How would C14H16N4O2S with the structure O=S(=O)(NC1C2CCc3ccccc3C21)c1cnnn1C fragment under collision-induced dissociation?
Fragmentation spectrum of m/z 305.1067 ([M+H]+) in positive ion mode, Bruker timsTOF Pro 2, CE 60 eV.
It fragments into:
mass/charge & Height & Ion \\
83.0482 & 2 &  \\
84.0566 & 11 & C3H6N3+ \\
91.0547 & 100 & C7H7+ \\
102.0466 & 2 & C8H6+ \\
103.0549 & 7 & C8H7+ \\
115.0548 & 45 & C9H7+ \\
116.0619 & 27 & C9H8+ \\
127.0535 & 3 &  \\
128.0624 & 6 & C10H8+ \\
129.0708 & 13 & C10H9+ \\
130.0656 & 43 & C9H8N+ \\
131.0863 & 30 & C10H11+ \\
141.0706 & 25 & C11H9+ \\
